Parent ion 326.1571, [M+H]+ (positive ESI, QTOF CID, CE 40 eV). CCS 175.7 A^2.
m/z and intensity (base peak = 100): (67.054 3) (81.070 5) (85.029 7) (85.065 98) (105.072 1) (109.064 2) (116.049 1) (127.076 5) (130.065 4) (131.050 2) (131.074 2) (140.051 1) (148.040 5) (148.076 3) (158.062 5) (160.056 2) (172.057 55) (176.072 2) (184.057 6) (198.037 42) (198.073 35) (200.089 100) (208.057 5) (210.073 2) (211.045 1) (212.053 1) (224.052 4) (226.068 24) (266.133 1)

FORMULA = C17H21F2NO3
SMILES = N1(C(=O)CC2CCCCO2)CCCc2cc(OC(F)F)ccc21
NAME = 1-[6-(difluoromethoxy)-1,2,3,4-tetrahydroquinolin-1-yl]-2-(oxan-2-yl)ethan-1-one
